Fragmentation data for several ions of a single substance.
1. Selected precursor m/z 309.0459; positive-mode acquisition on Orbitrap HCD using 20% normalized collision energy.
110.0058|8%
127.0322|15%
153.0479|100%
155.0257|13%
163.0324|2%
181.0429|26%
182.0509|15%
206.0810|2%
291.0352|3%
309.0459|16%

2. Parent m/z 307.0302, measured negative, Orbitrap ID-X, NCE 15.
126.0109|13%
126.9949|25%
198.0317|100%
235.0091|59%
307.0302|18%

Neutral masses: 308.0386 from 309.0459 as [M+H]+; 308.0375 from 307.0302 as [M-H]-.
formula	C14H13ClN2O2S
fragments	from the [M-H]- precursor, 198.0317 C9H9ClNO2-; 126.9949 C6H4ClO-
smiles	CC(Oc1ccc(Cl)cc1)C(=O)NN=Cc1ccsc1
